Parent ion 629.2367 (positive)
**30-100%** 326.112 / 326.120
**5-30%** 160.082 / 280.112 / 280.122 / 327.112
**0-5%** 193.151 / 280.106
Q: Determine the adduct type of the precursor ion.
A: [2M+Na]+
Q: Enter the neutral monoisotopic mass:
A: 303.1253
Q: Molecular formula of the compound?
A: C12H21N3O4S
Q: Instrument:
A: Bruker timsTOF Pro 2
Q: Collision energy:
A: 20/40/60 eV combined
